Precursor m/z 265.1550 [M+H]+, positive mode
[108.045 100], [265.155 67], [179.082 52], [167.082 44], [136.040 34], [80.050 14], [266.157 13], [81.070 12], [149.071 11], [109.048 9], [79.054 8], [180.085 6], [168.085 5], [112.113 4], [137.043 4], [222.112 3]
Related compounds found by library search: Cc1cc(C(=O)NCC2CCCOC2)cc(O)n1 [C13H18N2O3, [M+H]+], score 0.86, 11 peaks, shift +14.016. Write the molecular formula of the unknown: C14H20N2O3. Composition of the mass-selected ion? C14H21N2O3+. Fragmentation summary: 179.082 C9H11N2O2+, 167.082 C8H11N2O2+, 136.040 C7H6NO2+, 108.045 C6H6NO+, 80.050 C5H6N+. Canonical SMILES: O=C(c1cc(C)cc(O)n1)N(C)CCC1CCCO1. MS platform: Bruker timsTOF Pro 2. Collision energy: stepped 20/40/60 eV. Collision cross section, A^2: 160.2.
